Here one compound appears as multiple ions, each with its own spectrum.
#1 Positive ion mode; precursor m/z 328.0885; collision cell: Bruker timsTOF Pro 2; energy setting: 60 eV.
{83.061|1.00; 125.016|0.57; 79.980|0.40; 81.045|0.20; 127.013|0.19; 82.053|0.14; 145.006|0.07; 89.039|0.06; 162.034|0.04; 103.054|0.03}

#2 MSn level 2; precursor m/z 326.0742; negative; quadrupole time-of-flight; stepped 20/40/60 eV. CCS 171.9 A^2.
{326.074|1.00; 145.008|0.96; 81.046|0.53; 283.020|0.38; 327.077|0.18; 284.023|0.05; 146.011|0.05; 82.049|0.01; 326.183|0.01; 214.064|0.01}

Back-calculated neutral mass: 327.0812 from 328.0885 as [M+H]+; 327.0815 from 326.0742 as [M-H]-.
{"formula": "C14H18ClN3O2S", "fragments": "from the [M+H]+ precursor, 125.016 C7H6Cl+; 83.061 C4H7N2+; 82.053 C4H6N2+; 81.045 C4H5N2+; 79.980 H2NO2S+", "smiles": "CC(C)C(NS(=O)(=O)c1cnn(C)c1)c1ccc(Cl)cc1"}
